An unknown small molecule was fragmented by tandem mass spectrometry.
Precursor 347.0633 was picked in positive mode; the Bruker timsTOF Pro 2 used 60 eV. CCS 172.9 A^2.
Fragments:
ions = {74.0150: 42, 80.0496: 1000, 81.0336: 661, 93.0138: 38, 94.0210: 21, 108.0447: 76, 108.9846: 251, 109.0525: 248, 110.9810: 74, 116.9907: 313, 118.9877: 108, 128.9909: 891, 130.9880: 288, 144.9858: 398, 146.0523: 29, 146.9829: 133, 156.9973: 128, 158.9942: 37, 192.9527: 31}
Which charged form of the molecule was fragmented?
[M+H]+
Neutral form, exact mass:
346.0554
Q: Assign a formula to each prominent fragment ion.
192.9527 C6H3ClFO2S+, 128.9909 C6H3ClF+, 108.0447 C6H6NO+, 93.0138 C6H2F+, 81.0336 C5H5O+, 80.0496 C5H6N+, 74.0150 C6H2+
Lost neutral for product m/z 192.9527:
C8H14N2O
Candidate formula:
C14H16ClFN2O3S
How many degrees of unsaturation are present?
7
Top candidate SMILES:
CN(C)C(CNS(=O)(=O)c1ccc(Cl)cc1F)c1ccco1
